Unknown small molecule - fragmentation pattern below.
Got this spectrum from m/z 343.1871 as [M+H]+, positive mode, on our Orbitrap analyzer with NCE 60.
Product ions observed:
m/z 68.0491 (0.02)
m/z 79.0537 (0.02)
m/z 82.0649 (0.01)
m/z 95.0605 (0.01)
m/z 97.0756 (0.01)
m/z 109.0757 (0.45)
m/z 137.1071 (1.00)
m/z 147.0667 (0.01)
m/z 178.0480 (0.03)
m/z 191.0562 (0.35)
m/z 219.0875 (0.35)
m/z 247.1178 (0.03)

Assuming [M+H]+, what neutral mass results? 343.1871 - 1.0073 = 342.1798 Da.
Mass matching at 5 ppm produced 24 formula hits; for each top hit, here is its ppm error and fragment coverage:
C17H30N2OS2 -0.4 ppm, 99%
C17H22N6O2 -1.8 ppm, 100%
C12H25F3N6S -4.5 ppm, 97%
Checked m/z 147.0667 again - fits C7H7N4+ under C17H22N6O2, nothing fits under C17H30N2OS2.
Best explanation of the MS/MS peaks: C17H22N6O2 (-1.8 ppm, RDBE 10).
MS2 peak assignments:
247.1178 C12H15N4O2+, loss of C5H8N2
219.0875 C10H11N4O2+, loss of C7H12N2
191.0562 C8H7N4O2+, loss of C9H16N2
137.1071 C8H13N2+, loss of C9H10N4O2
109.0757 C6H9N2+, loss of C11H14N4O2
Cleavage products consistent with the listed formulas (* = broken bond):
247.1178 *CCCNc1nc2cc(C(=O)O)cnc2n1CC
219.0875 *CNc1nc2cc(C(=O)O)cnc2n1CC
137.1071 *CCCn1nc(C)cc1C
109.0757 *Cn1nc(C)cc1C
The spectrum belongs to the C17H22N6O2 compound CCn1c(NCCCn2nc(C)cc2C)nc2cc(C(=O)O)cnc21.
